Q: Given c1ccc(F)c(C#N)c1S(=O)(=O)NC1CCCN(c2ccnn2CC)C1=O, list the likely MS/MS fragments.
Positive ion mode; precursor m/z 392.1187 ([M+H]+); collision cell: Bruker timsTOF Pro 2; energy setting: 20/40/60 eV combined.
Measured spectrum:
strong (>30%): 392.119
medium (5-30%): 96.056 124.087 136.087 151.099 164.119 167.992 179.129 186.002 205.078 207.125 328.158
weak (<5%): 162.103 170.992 179.093 375.094
Collision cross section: 185.7
